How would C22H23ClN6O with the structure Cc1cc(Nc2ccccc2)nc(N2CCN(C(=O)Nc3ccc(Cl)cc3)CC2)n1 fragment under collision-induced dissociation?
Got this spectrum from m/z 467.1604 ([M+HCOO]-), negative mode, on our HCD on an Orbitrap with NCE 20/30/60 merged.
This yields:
#m/e  RelativeIntensity
106.0405  27
157.0762  27
199.0979  172
213.1135  26
215.0190  44
247.9988  151
268.1555  999
421.1542  101
